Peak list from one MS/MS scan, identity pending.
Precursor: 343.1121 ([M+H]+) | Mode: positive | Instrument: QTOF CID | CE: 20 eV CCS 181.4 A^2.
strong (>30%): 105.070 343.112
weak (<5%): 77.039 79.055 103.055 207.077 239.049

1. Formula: C18H18N2O3S
2. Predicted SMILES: COc1cc(OC)cc(-c2nnc(SCCc3ccccc3)o2)c1
